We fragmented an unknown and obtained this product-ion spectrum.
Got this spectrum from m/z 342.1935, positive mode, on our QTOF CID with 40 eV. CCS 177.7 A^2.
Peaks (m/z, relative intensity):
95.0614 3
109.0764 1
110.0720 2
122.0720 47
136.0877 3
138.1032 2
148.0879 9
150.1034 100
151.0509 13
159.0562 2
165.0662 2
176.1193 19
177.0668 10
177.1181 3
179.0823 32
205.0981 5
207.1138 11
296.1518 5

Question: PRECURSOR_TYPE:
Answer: [M+H]+
Question: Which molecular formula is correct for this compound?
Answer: C18H23N5O2
Question: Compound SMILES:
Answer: CCOC(=O)c1ccc(N2CCCN(c3ccc(C)nn3)CC2)nc1
